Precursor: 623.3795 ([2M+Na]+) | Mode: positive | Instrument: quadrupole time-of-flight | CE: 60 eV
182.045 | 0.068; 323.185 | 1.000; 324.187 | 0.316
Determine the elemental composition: C17H24N4O. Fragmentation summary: 323.185 C17H24N4NaO+.
